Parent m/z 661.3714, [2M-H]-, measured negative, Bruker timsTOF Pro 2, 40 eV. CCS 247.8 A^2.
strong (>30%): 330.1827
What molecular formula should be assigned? C18H25N3O3
Which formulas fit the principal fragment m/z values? 330.1827 C18H24N3O3-
